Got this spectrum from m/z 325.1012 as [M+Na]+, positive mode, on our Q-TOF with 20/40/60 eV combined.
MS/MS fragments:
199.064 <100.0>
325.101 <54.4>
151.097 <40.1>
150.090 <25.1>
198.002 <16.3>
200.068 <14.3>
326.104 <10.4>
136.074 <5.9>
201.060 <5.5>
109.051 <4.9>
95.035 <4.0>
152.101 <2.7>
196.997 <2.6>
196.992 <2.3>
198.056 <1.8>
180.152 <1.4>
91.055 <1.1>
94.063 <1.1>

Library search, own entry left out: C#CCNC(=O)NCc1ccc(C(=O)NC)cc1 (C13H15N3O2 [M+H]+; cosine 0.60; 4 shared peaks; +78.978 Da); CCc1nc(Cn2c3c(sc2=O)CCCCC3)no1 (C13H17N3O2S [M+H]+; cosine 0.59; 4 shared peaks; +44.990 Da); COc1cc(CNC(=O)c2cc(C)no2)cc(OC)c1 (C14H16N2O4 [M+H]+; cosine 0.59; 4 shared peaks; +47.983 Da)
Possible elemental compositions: C13H22N2O2S2 (-1.0 ppm), C13H19F5S (-2.6 ppm), C11H19N4O4P (-8.0 ppm); 47 CHNOPSFCl formulas within 10 ppm
Formula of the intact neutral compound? C13H22N2O2S2
What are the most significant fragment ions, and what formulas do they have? 199.064 C7H14NNaO2S+, 198.002 C6H9NNaOS2+, 151.097 C7H14NNaO+, 150.090 C7H13NNaO+, 136.074 C6H11NNaO+
2D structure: s1cc(CS(=O)C(C)C(=O)NCC(C)C)nc1CC
Substance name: 2-[(2-ethyl-1,3-thiazol-4-yl)methanesulfinyl]-N-(2-methylpropyl)propanamide
